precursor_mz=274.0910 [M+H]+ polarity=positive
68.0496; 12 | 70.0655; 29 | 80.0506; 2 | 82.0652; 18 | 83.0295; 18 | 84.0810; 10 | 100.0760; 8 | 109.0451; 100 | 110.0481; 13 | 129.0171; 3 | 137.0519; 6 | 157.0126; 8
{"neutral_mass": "273.0835", "formula": "C12H16FNO3S", "smiles": "Cc1cc(S(=O)(=O)N(CCO)C2CC2)ccc1F", "name": "N-cyclopropyl-4-fluoro-N-(2-hydroxyethyl)-3-methylbenzene-1-sulfonamide", "instrument": "Bruker timsTOF Pro 2", "collision_energy": "40 eV", "ccs": "155.0"}
